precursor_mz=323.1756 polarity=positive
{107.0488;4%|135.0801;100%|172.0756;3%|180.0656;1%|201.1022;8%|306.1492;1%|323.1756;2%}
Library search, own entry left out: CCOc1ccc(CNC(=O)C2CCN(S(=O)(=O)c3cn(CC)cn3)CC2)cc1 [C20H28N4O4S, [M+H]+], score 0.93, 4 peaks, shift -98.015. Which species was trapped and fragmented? [M+H]+. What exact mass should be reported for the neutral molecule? 322.1681. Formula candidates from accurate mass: C20H22N2O2 (+0.6 ppm), C12H23F5N2O2 (+1.1 ppm), C17H26ClF3 (+2.5 ppm), C18H27O3P (-4.5 ppm); 14 CHNOPSFCl formulas within 5 ppm. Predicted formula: C20H22N2O2. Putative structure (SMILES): CCOc1ccc(CNC(=O)CCc2cccc3[nH]ccc23)cc1. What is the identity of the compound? N-[(4-ETHOXYPHENYL)METHYL]-3-(1H-INDOL-4-YL)PROPANAMIDE. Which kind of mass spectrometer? Orbitrap ID-X. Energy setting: NCE 15.
